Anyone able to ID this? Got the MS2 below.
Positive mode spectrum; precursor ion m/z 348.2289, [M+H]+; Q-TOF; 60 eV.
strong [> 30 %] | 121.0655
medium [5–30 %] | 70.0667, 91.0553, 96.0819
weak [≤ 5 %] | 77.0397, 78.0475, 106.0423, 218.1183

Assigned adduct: [M+H]+. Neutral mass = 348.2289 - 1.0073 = 347.2216 Da.
formula_candidates=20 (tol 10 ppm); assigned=C19H29N3O3; error=+2.1 ppm; rdbe=7
Reading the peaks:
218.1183 C13H16NO2+, loss of C6H14N2O
121.0655 C8H9O+, loss of C11H21N3O2; methoxybenzyl
96.0819 C6H10N+, loss of C13H20N2O3
91.0553 C7H7+, loss of C12H23N3O3; benzyl/tropylium
77.0397 C6H5+, loss of C13H25N3O3; phenyl
70.0667 C4H8N+, loss of C15H22N2O3
Annotated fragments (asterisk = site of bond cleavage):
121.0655 *Cc1ccc(OC)cc1
96.0819 *CN1CCC(*)CC1
91.0553 *Cc1ccc(*)cc1
77.0397 *c1ccc(*)cc1
Candidate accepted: COc1ccc(CC(=O)NC2CCN(CC(=O)NC(C)C)CC2)cc1, C19H29N3O3.
